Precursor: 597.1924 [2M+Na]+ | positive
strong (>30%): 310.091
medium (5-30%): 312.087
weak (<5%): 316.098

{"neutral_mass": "287.1014", "formula": "C13H21NO2S2", "precursor_ion": "C26H42N2NaO4S4+", "fragments": "310.091 C13H21NNaO2S2+", "instrument": "Bruker timsTOF Pro 2", "collision_energy": "stepped 20/40/60 eV", "ccs": "253.4"}
